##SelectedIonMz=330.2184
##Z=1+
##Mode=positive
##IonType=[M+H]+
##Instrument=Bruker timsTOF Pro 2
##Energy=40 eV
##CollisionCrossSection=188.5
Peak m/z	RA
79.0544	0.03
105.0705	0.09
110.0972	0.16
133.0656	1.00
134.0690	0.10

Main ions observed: 133.0656 C9H9O+, 110.0972 C7H12N+, 105.0705 C8H9+. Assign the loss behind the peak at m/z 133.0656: C10H19N3O. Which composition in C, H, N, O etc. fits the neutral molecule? C19H27N3O2. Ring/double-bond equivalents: 8. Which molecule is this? 1-[1-(4-ethylbenzoyl)piperidin-4-yl]pyrrolidine-2-carboxamide. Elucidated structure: CCc1ccc(C(=O)N2CCC(N3CCCC3C(N)=O)CC2)cc1.
